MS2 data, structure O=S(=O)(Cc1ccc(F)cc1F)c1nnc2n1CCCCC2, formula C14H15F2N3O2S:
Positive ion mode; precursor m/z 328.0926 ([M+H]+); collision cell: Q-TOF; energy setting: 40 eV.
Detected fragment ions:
BEGIN PEAKS
1) 127.0359;1.00 C7H5F2+
2) 209.0766;0.18
3) 264.1319;0.18
4) 222.0846;0.13
5) 150.1032;0.09
6) 208.0689;0.06
7) 108.0563;0.05
8) 244.1255;0.04
9) 154.0470;0.02
10) 189.0713;0.02
11) 95.0484;0.02
12) 96.0560;0.02 C4H6N3+
END PEAKS
CCS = 165.0
